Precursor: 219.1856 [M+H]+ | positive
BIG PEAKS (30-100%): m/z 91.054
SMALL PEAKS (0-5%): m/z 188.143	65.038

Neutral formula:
C14H22N2
Do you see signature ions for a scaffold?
91.054 = benzyl/tropylium
Name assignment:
1-BENZYL-N,4-DIMETHYLPIPERIDIN-3-AMINE
Give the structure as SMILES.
CNC1CN(Cc2ccccc2)CCC1C
Instrument:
Orbitrap ID-X
Collision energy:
NCE 60%
